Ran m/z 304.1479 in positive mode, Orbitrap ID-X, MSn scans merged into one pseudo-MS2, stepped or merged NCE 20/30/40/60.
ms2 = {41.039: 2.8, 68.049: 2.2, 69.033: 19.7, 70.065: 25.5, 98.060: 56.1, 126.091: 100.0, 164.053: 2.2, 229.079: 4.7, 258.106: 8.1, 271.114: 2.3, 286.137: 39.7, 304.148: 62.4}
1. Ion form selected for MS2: [M+H]+
2. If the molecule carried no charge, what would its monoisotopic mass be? 303.1405
3. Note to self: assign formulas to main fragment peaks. 286.137 C16H20N3S+, 258.106 C14H16N3S+, 229.079 C13H13N2S+, 126.091 C7H12NO+, 98.060 C5H8NO+, 70.065 C4H8N+, 69.033 C4H5O+
4. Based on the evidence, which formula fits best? C16H21N3OS
5. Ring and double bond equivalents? 8
6. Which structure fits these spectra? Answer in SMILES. CCc1cccc2sc(NCCCN3CCCC3=O)nc12
7. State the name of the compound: 1-{3-[(4-ethyl-1,3-benzothiazol-2-yl)amino]propyl}pyrrolidin-2-one
